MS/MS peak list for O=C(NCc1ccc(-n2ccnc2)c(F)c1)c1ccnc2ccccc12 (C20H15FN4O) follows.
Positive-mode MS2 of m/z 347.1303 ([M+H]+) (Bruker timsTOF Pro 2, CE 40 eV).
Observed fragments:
+++ (>30%): 347.1320 [C20H16FN4O+] / 176.0752 [C10H9FN2+] / 175.0677 [C10H8FN2+]
++ (5-30%): 130.0662 / 148.0566 / 190.0782 [C10H9FN3+]
+ (<5%): 173.0719 [C10H9N2O+] / 128.0502
